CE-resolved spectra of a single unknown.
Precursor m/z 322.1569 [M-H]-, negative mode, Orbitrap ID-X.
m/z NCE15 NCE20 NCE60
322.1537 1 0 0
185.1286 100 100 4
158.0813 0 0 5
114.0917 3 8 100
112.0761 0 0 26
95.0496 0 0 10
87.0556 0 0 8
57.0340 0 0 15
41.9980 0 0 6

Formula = C16H22FN3O3
Smiles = CCNC(=O)NC1CCCC(OC(=O)Nc2ccc(F)cc2)C1
